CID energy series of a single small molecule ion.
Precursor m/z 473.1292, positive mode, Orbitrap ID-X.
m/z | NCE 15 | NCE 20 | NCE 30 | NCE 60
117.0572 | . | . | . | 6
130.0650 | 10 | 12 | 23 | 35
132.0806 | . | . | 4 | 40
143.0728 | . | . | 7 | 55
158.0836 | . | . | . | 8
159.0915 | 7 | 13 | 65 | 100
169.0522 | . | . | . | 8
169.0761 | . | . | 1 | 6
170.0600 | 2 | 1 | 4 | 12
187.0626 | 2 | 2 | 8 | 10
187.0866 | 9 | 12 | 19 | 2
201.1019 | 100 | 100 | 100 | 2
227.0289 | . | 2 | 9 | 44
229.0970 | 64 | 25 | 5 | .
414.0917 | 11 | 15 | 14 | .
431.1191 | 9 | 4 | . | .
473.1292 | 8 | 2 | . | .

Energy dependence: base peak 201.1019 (C12H13N2O+) at low CE -> 159.0915 (C10H11N2+) at high CE.
ADDUCT	[M+H]+
FRAGMENTS	414.0917 C20H14F6NO2+, 229.0970 C13H13N2O2+, 227.0289 C9H5F6+, 201.1019 C12H13N2O+, 187.0866 C11H11N2O+, 170.0600 C11H8NO+, 159.0915 C10H11N2+, 143.0728 C10H9N+
FORMULA	C22H18F6N2O3
SMILES	CC(=O)NC(Cc1c[nH]c2ccccc12)C(=O)OCc1cc(C(F)(F)F)cc(C(F)(F)F)c1
